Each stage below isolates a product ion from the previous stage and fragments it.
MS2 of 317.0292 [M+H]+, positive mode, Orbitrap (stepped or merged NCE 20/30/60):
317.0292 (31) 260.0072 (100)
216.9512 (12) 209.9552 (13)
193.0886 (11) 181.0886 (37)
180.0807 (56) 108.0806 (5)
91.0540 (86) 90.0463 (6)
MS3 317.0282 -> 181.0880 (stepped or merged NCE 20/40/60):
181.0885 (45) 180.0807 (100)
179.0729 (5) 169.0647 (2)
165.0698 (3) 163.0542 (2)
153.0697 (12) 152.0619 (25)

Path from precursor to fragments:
C15H14BrN2O+ -(C2H3BrNO)-> C13H11N+
{"formula": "C15H13BrN2O", "class": "Organic acids and derivatives > Carboxylic acids and derivatives > Amino acids, peptides, and analogues", "smiles": "O=C1CNC(c2ccccc2)c2cc(Br)ccc2N1"}
